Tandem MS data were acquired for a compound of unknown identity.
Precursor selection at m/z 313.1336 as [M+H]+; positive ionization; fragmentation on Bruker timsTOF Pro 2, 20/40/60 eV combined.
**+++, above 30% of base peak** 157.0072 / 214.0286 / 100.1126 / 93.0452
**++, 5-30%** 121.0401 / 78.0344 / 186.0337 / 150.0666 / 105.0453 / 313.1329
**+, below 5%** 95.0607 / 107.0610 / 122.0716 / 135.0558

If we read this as [M+H]+, the neutral should be 313.1336 - 1.0073 = 312.1263 Da.
40 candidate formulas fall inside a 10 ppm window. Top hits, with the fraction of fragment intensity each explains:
C13H20N4O3S +2.3 ppm, 100%
C12H22ClFN2O4 +3.6 ppm, 74%
C11H22FN2O5P +4.1 ppm, 75%
C14H21N2O4P +7.8 ppm, 96%
Note: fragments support C13H20N4O3S best. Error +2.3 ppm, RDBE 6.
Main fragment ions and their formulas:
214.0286 C7H8N3O3S+, loss of C6H13N
157.0072 C5H5N2O2S+, loss of C8H16N2O
121.0401 C6H5N2O+, loss of C7H16N2O2S
100.1126 C6H14N+, loss of C7H7N3O3S
93.0452 C5H5N2+, loss of C8H16N2O3S
Each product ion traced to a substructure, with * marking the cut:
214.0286 *S(=O)(=O)NCC(=O)Nc1ccccn1
121.0401 *C(=O)Nc1ccccn1
100.1126 *N1CCCC(C)C1
93.0452 *Nc1ccccn1
Formula C13H20N4O3S - structure CC1CCCN(S(=O)(=O)NCC(=O)Nc2ccccn2)C1.
